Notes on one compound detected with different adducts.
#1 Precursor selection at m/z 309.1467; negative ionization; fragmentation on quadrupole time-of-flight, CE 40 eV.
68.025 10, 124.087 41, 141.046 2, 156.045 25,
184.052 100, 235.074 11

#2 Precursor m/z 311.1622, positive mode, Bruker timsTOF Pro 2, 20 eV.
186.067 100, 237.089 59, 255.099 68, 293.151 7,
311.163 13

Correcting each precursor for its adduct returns 310.1540 from 309.1467 as [M-H]-, 310.1549 from 311.1622 as [M+H]+.
State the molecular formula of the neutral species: C16H18N6O
Major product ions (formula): from the [M-H]- precursor, 235.074 C12H7N6-; 184.052 C10H6N3O-; 124.087 C6H10N3-; 68.025 C2H2N3-
Structure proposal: c1(-c2ccccc2NC(=O)c2ncn(C(C)(C)C)n2)cc[nH]n1
